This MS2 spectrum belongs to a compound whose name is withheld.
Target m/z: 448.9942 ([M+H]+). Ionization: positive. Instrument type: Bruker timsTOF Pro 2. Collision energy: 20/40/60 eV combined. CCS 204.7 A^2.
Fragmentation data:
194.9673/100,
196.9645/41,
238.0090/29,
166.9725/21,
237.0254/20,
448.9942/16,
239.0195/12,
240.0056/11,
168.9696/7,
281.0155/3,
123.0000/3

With [M+H]+ as the ion type, we get M = 448.9942 - 1.0073 = 447.9869.
Elemental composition C20H14Cl2N2O2S2 (-1.0 ppm, RDBE 14), picked from 382 formulas within 10 ppm.
Fragment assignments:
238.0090 C11H9ClNOS+, loss of C9H6ClNOS
237.0254 C11H10ClN2S+, loss of C9H5ClO2S
194.9673 C9H4ClOS+, loss of C11H11ClN2OS
Structure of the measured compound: 3-chloro-N-{2-[(3-chloro-1-benzothiophen-2-yl)formamido]ethyl}-1-benzothiophene-2-carboxamide, C20H14Cl2N2O2S2, O=C(NCCNC(=O)c1sc2ccccc2c1Cl)c1sc2ccccc2c1Cl.
